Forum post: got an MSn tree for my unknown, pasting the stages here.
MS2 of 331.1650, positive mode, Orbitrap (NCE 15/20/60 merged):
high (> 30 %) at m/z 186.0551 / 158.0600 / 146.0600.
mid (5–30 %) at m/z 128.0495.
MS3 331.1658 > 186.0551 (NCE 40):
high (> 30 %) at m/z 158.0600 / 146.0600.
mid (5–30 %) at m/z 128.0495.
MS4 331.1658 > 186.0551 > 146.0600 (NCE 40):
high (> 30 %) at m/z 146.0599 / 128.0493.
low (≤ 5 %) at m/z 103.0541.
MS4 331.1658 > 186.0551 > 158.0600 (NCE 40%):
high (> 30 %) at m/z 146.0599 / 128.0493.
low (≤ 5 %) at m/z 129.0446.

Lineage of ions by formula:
C18H23N2O4+ -(C7H15NO2)-> C11H8NO2+ -(C2O)-> C9H8NO+
C18H23N2O4+ -(C7H15NO2)-> C11H8NO2+ -(CO)-> C10H8NO+
Question: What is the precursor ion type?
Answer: [M+H]+
Question: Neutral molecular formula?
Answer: C18H22N2O4
Question: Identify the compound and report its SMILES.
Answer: O(C)C(=O)C(CC)(CC)NC(=O)Cn1ccc2ccccc2c1=O
